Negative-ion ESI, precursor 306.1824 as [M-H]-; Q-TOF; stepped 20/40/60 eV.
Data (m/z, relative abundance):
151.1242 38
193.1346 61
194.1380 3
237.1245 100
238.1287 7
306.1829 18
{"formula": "C16H25N3O3", "smiles": "CC(=O)N1CCC(NC(=O)c2conc2C(C)C)C(C)(C)C1", "name": "N-(1-acetyl-3,3-dimethylpiperidin-4-yl)-3-(propan-2-yl)-1,2-oxazole-4-carboxamide"}
